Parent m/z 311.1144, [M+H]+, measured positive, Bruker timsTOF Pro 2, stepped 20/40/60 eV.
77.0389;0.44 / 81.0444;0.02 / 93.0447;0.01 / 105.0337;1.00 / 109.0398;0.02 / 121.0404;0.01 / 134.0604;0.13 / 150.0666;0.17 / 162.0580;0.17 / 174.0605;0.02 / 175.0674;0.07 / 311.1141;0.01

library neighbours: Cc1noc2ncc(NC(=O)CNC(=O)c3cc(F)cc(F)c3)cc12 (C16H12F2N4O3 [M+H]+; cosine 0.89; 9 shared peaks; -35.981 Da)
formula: C16H14N4O3
precursor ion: C16H15N4O3+
groups: amide, benzene ring, pyridine
smiles: c1c(NC(=O)CNC(=O)c2ccccc2)cnc2onc(C)c12
name: N-{3-methyl-[1,2]oxazolo[5,4-b]pyridin-5-yl}-2-(phenylformamido)acetamide
